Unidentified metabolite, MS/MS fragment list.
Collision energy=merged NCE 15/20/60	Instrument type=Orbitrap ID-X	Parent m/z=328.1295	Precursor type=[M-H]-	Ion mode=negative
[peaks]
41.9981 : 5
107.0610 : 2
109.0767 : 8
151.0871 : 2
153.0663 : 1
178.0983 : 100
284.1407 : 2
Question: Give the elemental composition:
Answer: C17H19N3O4
Question: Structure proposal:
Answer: O=C(O)C1c2ccccc2OCCN1C(=O)c1c(C)nn(C)c1C
